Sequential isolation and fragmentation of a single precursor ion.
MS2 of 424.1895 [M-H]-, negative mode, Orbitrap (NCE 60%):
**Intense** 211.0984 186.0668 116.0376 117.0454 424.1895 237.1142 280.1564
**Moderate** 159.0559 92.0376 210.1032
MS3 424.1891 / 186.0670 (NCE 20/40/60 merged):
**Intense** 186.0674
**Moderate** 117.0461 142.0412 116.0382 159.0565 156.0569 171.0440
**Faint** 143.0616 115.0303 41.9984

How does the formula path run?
C24H22N7O-, minus C14H14N4 gives C10H8N3O-
Question: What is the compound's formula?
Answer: C24H23N7O
Question: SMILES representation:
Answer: O=C(c1ccc2nc[nH]c2c1)N1CCN(c2nc(-c3ccccn3)nc3c2CCC3)CC1
